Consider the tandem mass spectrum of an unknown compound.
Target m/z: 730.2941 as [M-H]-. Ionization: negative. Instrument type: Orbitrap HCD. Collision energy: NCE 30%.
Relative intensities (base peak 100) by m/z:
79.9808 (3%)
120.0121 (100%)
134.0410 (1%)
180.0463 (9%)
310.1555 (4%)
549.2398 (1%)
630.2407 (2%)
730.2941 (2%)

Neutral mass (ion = [M-H]-): 730.2941 + 1.0073 = 731.3014 Da.
5 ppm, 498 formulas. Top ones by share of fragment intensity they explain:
C31H53F3N3O7PS2 -0.1 ppm, 100%
C44H46FN3O2S2 -0.2 ppm, 100%
C35H48F2N7O2PS2 -0.4 ppm, 100%
C35H46FN5O9S +1.8 ppm, 100%
Fragment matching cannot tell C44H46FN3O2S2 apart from C35H46FN5O9S; the correct formula is C35H46FN5O9S (+1.8 ppm, RDBE 15).
How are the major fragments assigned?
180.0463 C9H7FNO2-, loss of C26H38N4O7S
120.0121 C3H6NO2S-, loss of C32H39FN4O7
Product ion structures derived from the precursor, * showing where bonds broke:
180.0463 *OC(=O)N1Cc2cccc(F)c2C1
120.0121 *NS(=O)(=O)C1CC1
Thus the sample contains Danoprevir (C35H46FN5O9S), drawn as N1C(=O)C2CC(OC(=O)N3Cc4cccc(F)c4C3)CN2C(=O)C(NC(=O)OC(C)(C)C)CCCCCC=CC2CC12C(=O)NS(=O)(=O)C1CC1.
